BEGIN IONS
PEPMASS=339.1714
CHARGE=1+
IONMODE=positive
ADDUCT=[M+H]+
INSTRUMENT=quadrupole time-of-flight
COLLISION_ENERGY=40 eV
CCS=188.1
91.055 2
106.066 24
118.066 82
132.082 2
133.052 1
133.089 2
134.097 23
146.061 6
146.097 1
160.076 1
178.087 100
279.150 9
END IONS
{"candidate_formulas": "C20H22N2O3 (+3.2 ppm), C12H27ClN6OS (-4.2 ppm), C20H25ClF2 (+8.4 ppm), C17H24ClFN4 (-9.5 ppm); 44 CHNOPSFCl formulas within 10 ppm", "formula": "C20H22N2O3", "diagnostic_ions": "91.055 = benzyl/tropylium", "smiles": "COC(=O)CNc1ccc(CC(=O)N2CCCc3ccccc32)cc1", "name": "methyl 2-({4-[2-oxo-2-(1,2,3,4-tetrahydroquinolin-1-yl)ethyl]phenyl}amino)acetate"}
